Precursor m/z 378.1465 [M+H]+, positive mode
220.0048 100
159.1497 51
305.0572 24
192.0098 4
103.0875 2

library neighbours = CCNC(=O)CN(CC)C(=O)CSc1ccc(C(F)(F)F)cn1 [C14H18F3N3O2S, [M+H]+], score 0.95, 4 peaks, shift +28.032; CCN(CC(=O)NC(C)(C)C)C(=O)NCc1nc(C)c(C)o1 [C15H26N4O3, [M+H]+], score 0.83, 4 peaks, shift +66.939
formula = C16H22F3N3O2S
fragments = 305.0572 C12H12F3N2O2S+, 220.0048 C8H5F3NOS+, 192.0098 C7H5F3NS+, 159.1497 C8H19N2O+
smiles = CCN(CC(=O)NC(C)(C)C)C(=O)CSc1ccc(C(F)(F)F)cn1
name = N-tert-butyl-2-(N-ethyl-2-{[5-(trifluoromethyl)pyridin-2-yl]sulfanyl}acetamido)acetamide
instrument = Bruker timsTOF Pro 2
collision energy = 20 eV
ccs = 186.9
